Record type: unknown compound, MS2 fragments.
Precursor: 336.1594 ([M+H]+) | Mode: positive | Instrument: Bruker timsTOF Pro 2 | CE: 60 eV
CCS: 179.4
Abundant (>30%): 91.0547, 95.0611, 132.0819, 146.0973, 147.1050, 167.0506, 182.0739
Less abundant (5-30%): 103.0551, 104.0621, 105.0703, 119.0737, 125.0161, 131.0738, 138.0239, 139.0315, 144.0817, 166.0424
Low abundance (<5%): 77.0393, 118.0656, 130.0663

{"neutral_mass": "335.1513", "precursor_ion": "C16H23ClN5O+", "fragments": "147.1050 C10H13N+; 146.0973 C10H12N+; 95.0611 C5H7N2+", "diagnostic_ions": "125.0161 = chlorobenzyl, 91.0547 = benzyl/tropylium", "formula": "C16H22ClN5O", "rdbe": "8", "groups": "tertiary amine, urea, benzene ring, pyrazole, aryl chloride", "smiles": "CN(C)CC(NC(=O)NCc1ccnn1C)c1ccc(Cl)cc1"}
